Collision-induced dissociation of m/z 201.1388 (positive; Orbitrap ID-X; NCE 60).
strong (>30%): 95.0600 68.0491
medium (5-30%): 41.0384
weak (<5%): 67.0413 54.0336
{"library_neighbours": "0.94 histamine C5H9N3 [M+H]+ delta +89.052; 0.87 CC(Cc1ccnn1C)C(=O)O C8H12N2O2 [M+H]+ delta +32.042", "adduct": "[M+H]+", "neutral_mass": "200.1313", "candidate_formulas": "C13H16N2 (+0.9 ppm), C10H17FN2O (-4.8 ppm)", "formula": "C13H16N2", "smiles": "Cc1cccc(C(C)c2cnc[nH]2)c1C"}
